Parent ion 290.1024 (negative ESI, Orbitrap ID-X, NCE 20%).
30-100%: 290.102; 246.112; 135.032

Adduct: [M-H]-
Candidate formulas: C8H20ClF2N5S (+0.3 ppm), C16H18FNOS (+1.2 ppm), C13H19F2NO2S (-2.7 ppm), C15H17NO5 (-3.4 ppm), C13H16F3NO3 (+5.0 ppm); 12 CHNOPSFCl formulas within 5 ppm
Best-fit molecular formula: C15H17NO5
Which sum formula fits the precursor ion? C15H16NO5-
What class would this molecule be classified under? Benzenoids > Benzene and substituted derivatives > Benzoic acids and derivatives
Candidate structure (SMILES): O=C(O)c1ccc(NC2CC(=O)OC2C=CC(C)O)cc1
Compound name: Obscurolide A1
